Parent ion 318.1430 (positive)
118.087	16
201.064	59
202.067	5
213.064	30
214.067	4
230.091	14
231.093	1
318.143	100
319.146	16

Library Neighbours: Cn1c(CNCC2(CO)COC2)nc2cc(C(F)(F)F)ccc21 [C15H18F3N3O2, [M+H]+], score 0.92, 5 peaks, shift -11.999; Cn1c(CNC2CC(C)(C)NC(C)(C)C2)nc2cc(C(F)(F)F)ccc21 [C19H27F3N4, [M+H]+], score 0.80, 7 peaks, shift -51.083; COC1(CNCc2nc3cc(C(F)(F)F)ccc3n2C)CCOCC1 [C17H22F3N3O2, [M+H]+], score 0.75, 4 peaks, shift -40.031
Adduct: [M+H]+
Neutral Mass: 317.1351
Candidate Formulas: C14H18F3N3O2 (+1.9 ppm), C11H25ClFN3O2S (+5.4 ppm), C16H19N3O4 (-5.8 ppm), C10H25FN3O3PS (+6.0 ppm); 39 CHNOPSFCl formulas within 10 ppm
Formula: C14H18F3N3O2
Precursor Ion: C14H19F3N3O2+
Fragments: 213.064 C10H8F3N2+; 201.064 C9H8F3N2+; 118.087 C5H12NO2+
Smiles: Cn1c(CNC(C)(CO)CO)nc2cc(C(F)(F)F)ccc21
Instrument: Bruker timsTOF Pro 2
Collision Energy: 20 eV
Ccs: 171.0
